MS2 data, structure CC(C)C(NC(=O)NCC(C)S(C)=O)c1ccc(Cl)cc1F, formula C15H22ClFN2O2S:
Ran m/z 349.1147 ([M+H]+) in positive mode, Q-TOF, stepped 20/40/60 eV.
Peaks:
Intense [above 30% of base peak]: [122.0644 [C4H12NOS+] 143.0069]
Moderate [5-30%]: [101.0716 [C4H9N2O+] 148.0435 [C5H10NO2S+] 185.0534 [C10H11ClF+] 285.1166 [C14H19ClFN2O+]]
CCS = 179.2
